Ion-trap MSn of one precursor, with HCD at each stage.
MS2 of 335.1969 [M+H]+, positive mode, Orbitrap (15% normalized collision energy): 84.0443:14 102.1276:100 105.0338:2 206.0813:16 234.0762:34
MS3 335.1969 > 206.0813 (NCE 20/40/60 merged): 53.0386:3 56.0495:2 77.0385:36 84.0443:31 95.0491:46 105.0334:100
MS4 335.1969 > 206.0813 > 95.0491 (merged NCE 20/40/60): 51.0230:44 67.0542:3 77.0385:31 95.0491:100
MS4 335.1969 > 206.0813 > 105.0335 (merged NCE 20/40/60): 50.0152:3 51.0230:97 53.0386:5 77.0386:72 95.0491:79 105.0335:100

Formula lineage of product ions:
C18H27N2O4+ -(C7H15NO)-> C11H12NO3+ -(C5H5NO2)-> C6H7O+
C18H27N2O4+ -(C7H15NO)-> C11H12NO3+ -(C4H7NO2)-> C7H5O+
{"formula": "C18H26N2O4", "smiles": "CCCN(CCC)C(=O)C(CCC(=O)O)NC(=O)c1ccccc1", "name": "proglumide"}
